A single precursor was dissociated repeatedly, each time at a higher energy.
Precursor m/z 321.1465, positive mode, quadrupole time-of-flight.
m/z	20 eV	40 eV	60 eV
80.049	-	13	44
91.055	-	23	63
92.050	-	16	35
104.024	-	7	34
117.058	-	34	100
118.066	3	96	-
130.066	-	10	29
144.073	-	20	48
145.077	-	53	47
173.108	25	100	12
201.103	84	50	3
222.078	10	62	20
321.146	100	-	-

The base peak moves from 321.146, C17H17N6O+, at the lowest energy to 117.058, C8H7N+, at the highest.
Ion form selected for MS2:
[M+H]+
Dominant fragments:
222.078 C12H8N5+, 201.103 C12H13N2O+, 173.108 C11H13N2+, 145.077 C9H9N2+, 130.066 C9H8N+, 118.066 C8H8N+, 117.058 C8H7N+, 104.024 C5H2N3+
Provide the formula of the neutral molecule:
C17H16N6O
SMILES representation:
N#Cc1cnc(NC2CC(=O)N(C3CC3)C2c2cccnc2)cn1
